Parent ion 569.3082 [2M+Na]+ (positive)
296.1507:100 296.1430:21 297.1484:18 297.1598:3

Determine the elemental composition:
C14H19N5O
Instrument:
Bruker timsTOF Pro 2
CE:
40 eV
Collision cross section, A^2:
243.3
